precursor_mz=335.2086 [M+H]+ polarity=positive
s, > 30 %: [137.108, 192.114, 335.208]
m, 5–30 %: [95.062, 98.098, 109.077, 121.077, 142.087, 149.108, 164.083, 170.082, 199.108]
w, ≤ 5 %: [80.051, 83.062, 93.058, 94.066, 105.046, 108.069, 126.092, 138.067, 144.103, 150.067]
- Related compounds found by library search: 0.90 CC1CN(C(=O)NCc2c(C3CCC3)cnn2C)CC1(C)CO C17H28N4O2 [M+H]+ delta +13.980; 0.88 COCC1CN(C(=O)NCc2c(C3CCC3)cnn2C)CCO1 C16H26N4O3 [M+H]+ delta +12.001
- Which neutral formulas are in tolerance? C15H31N2O4P (-2.5 ppm), C17H26N4O3 (+2.5 ppm), C17H34O2S2 (+3.9 ppm), C10H23FN10O2 (+7.1 ppm), C17H29ClF2N2 (+7.8 ppm); 20 CHNOPSFCl formulas within 10 ppm
- So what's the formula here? C17H26N4O3
- Determine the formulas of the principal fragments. 192.114 C10H14N3O+; 170.082 C8H12NO3+; 164.083 C8H10N3O+; 149.108 C9H13N2+; 142.087 C7H12NO2+; 137.108 C8H13N2+; 121.077 C7H9N2+; 109.077 C6H9N2+
- Annotation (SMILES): CC1CC(C(=O)O)CN(C(=O)NCc2c(C3CCC3)cnn2C)C1
- Instrument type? Bruker timsTOF Pro 2
- Which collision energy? stepped 20/40/60 eV
- Collision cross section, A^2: 182.1
